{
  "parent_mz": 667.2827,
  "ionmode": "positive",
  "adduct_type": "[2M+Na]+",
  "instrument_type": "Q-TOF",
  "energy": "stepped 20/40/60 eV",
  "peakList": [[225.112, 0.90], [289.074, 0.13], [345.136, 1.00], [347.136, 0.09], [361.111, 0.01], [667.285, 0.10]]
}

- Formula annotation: C15H22N4O2S
